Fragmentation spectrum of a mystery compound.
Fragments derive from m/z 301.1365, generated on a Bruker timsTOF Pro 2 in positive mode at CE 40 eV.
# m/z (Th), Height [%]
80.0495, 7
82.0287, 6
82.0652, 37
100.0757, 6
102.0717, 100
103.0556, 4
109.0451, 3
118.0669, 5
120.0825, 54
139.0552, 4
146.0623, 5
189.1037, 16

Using [M+H]+, the arithmetic 301.1365 - 1.0073 gives 300.1292 Da for M.
Taking C14H18F2N2O3 from the 37 candidates at 10 ppm (+2.2 ppm error, RDBE 6).
Peak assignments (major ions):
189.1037 C8H14FN2O2+, loss of C6H5FO
120.0825 C5H11FNO+, loss of C9H8FNO2
102.0717 C5H9FN+, loss of C9H10FNO3
82.0652 C5H8N+, loss of C9H11F2NO3
80.0495 C5H6N+, loss of C9H13F2NO3
Cleaved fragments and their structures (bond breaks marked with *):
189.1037 *CCNC(=O)N1CC(F)CC1CO
120.0825 *N1CC(F)CC1CO
102.0717 *CC1CC(F)CN1*
Verdict: O=C(NCCOc1cccc(F)c1)N1CC(F)CC1CO (formula C14H18F2N2O3).
A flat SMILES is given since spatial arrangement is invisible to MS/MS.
